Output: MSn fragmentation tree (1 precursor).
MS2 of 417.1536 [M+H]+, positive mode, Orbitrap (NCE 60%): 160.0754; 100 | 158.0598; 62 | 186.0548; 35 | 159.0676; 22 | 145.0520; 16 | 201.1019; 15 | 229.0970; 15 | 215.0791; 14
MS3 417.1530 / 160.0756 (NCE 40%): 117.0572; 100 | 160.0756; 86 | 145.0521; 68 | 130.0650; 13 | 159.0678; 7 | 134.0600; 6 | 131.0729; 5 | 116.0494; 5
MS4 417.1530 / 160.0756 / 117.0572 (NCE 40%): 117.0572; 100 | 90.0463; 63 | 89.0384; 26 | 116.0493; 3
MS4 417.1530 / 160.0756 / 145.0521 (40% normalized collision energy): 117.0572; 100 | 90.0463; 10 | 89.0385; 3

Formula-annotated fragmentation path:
C21H20F3N4O2+, minus C11H10F3N3O gives C10H10NO+, minus C2H3O gives C8H7N+
C21H20F3N4O2+, minus C11H10F3N3O gives C10H10NO+, minus CH3 gives C9H7NO+
So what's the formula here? C21H19F3N4O2. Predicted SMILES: COc1ccc2nccc(C(=O)N3CCN(c4ccc(C(F)(F)F)cn4)CC3)c2c1.
